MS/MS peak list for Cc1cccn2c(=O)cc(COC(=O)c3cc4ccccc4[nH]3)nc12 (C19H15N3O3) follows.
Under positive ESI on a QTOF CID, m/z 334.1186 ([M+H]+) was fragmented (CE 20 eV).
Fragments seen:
{"data": [[144.0453,1000,"C9H6NO+"],[173.0717,70,"C10H9N2O+"],[191.0823,496,"C10H11N2O2+"],[334.1191,781,"C19H16N3O3+"]]}
